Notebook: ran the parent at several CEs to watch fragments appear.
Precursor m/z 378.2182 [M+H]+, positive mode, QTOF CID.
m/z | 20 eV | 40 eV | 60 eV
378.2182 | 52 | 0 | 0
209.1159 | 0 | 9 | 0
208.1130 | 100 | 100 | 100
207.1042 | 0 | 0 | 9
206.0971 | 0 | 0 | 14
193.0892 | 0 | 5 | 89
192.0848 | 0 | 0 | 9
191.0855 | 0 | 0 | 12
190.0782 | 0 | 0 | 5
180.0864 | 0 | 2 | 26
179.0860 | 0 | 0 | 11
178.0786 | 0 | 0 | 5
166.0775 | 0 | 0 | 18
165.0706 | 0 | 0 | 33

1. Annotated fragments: 208.1130 C15H14N+, 206.0971 C15H12N+, 193.0892 C14H11N+, 191.0855 C15H11+, 179.0860 C14H11+, 166.0775 C13H10+, 165.0706 C13H9+
2. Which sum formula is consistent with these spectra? C23H27N3O2
3. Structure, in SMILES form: CC(=O)NC1CCCN(C(=O)CN2CCc3c(-c4ccccc4)cccc32)C1
